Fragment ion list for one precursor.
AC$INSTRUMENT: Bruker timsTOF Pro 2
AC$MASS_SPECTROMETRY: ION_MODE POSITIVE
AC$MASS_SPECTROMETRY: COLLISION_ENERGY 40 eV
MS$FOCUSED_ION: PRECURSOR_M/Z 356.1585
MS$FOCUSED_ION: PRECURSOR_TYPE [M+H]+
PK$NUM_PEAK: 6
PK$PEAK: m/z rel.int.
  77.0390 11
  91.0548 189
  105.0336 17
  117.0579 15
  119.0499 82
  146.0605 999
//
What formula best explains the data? C17H20F3N3O2. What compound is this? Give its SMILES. COc1ccc(CNC2CCC(C(F)(F)F)N(C(C)=O)C2)cc1C#N.
